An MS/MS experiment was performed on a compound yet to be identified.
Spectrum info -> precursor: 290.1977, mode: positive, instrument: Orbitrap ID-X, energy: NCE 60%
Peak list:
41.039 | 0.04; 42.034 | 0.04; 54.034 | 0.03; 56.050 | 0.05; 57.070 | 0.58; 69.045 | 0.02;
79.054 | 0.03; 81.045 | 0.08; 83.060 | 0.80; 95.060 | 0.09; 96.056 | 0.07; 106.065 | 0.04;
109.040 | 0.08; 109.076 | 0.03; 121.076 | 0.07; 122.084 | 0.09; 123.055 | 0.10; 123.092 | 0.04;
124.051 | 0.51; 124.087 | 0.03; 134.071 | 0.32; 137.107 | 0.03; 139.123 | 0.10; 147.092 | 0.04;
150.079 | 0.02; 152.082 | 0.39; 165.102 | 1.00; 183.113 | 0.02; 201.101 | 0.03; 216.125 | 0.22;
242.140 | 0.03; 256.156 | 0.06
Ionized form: [M+H]+
Which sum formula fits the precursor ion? C15H24N5O+
Peak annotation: 216.125 C11H14N5+; 165.102 C9H13N2O+; 152.082 C7H10N3O+; 139.123 C8H15N2+; 134.071 C7H8N3+; 124.051 C5H6N3O+; 83.060 C4H7N2+; 57.070 C4H9+
Candidate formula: C15H23N5O
Rings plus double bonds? 7
Detected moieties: amide, pyrazole
Tentative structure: CCc1[nH]nc(NC(=O)c2cc(C(C)(C)C)nn2C)c1C
